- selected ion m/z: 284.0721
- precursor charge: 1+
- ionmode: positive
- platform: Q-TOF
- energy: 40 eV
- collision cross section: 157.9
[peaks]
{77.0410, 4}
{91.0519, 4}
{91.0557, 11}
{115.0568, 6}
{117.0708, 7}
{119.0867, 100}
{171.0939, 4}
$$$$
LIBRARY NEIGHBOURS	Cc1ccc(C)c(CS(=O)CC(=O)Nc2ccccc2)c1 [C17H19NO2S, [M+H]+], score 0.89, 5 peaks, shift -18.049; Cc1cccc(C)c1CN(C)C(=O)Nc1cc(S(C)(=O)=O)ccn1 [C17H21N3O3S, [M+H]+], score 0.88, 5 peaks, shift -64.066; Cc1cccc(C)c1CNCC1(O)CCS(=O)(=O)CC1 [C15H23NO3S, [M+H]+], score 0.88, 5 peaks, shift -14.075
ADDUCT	[M+Na]+
NEUTRAL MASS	261.0823
FORMULA	C14H15NO2S
FRAGMENTS	119.0867 C9H11+, 117.0708 C9H9+, 91.0557 C7H7+
DIAGNOSTIC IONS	91.0557 = benzyl/tropylium
SMILES	Cc1ccc(C)c(CS(=O)(=O)c2ccccn2)c1
